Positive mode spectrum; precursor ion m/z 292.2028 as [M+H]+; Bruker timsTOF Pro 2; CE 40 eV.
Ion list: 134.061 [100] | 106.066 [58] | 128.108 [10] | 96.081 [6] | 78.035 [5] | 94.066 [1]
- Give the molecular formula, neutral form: C16H25N3O2
- Precursor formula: C16H26N3O2+
- Which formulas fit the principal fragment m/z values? 134.061 C8H8NO+, 128.108 C7H14NO+, 106.066 C7H8N+
- Substructures: amide, methoxy, tertiary amine, pyridine, pyrrolidine
- Common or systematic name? N-{[(2S,4S)-4-methoxy-1-methylpyrrolidin-2-yl]methyl}-N-methyl-3-(pyridin-2-yl)propanamide
- Any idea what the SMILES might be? COC1CC(CN(C)C(=O)CCc2ccccn2)N(C)C1
